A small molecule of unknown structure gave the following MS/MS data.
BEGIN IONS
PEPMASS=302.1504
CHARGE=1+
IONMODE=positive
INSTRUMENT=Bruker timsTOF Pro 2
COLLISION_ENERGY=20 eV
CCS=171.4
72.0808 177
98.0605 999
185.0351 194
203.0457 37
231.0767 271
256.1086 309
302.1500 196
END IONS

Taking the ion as [M+H]+, the neutral mass is 302.1504 - 1.0073 = 301.1431 Da.
Even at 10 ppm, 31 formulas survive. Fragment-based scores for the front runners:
C9H19N9OS -0.7 ppm, 100%
C16H19N3O3 +1.6 ppm, 100%
C14H24NO4P -3.9 ppm, 100%
Tie-break: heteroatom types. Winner C16H19N3O3 (+1.6 ppm, RDBE 9); runner-up C9H19N9OS needs more element kinds.
So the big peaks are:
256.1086 C14H14N3O2+, loss of ethanol (C2H6O)
231.0767 C12H11N2O3+, loss of pyrrolidine (C4H9N)
203.0457 C10H7N2O3+, loss of C6H13N
185.0351 C10H5N2O2+, loss of C6H15NO
98.0605 C5H8NO+, loss of C11H12N2O2
72.0808 C4H10N+, loss of C12H10N2O3
Fragment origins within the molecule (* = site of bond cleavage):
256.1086 *C(=O)c1[nH]c2ccccc2c1NC(=O)N1CCCC1
231.0767 *C(=O)Nc1c(C(=O)OCC)[nH]c2ccccc12
203.0457 *OC(=O)c1[nH]c2ccccc2c1NC(*)=O
185.0351 *C(=O)Nc1c(C(*)=O)[nH]c2ccccc12
It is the C16H19N3O3 compound drawn as CCOC(=O)c1[nH]c2ccccc2c1NC(=O)N1CCCC1.
